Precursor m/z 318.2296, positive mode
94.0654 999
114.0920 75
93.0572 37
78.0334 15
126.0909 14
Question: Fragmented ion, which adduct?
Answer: [M+H]+
Question: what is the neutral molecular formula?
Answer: C17H27N5O
Question: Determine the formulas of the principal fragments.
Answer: 114.0920 C6H12NO+, 94.0654 C6H8N+, 93.0572 C6H7N+
Question: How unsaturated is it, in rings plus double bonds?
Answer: 7
Question: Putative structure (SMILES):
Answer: C1COC(CNCc2ccn(C)c2)C(c2nccn2C)N1CC
Question: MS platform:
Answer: Bruker timsTOF Pro 2
Question: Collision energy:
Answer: 40 eV
Question: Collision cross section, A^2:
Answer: 176.5
